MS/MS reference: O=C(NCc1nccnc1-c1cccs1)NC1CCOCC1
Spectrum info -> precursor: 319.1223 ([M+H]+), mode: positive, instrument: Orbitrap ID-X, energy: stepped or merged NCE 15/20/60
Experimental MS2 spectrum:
97.0105(2)
102.0910(3) <C5H12NO+>
131.0603(8)
134.0058(4)
148.0213(2)
152.0163(12)
162.9735(2)
175.0323(100) <C9H7N2S+>
180.9840(7)
192.0587(78) <C9H10N3S+>
218.0381(24) <C10H8N3OS+>
